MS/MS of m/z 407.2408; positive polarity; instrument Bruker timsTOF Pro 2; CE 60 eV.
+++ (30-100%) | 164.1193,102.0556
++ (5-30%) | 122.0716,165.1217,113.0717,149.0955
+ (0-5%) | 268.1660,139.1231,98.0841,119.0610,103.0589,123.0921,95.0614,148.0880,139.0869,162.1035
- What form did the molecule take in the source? [M+H]+
- Exact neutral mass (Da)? 406.2329
- Ion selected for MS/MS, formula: C19H31N6O4+
- Assign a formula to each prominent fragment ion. 268.1660 C13H22N3O3+; 164.1193 C9H14N3+; 139.1231 C8H15N2+; 122.0716 C6H8N3+; 119.0610 C7H7N2+; 113.0717 C5H9N2O+; 102.0556 C4H8NO2+; 98.0841 C5H10N2+
- Fragment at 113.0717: C5H9N2O+
- What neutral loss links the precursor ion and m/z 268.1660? C6H9N3O
- Molecular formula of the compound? C19H30N6O4
- Determine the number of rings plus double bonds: 8
- Which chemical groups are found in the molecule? amide, lactam, methoxy, tertiary amine, carbamate, piperazine, pyrazole
- Molecular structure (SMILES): COC(=O)N(C)CC(=O)N1CCN(C2CCCN(c3cc(C)nn3C)C2=O)CC1
